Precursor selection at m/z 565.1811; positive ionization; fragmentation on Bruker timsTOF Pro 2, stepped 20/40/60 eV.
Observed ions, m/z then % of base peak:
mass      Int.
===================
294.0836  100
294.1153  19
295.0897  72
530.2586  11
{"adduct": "[2M+Na]+", "formula": "C14H13N3O3"}
